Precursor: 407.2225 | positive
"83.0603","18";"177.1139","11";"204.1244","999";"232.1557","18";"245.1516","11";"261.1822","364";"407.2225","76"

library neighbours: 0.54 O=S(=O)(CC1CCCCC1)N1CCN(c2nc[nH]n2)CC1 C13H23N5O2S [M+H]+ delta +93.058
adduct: [M+H]+
formula: C19H30N6O2S
fragments: 261.1822 C13H21N6+, 204.1244 C10H14N5+
smiles: CN(C1CN(c2ccc3nnc(C(C)(C)C)n3n2)C1)S(=O)(=O)C1CCCCC1
instrument: Orbitrap ID-X
collision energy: NCE 45%
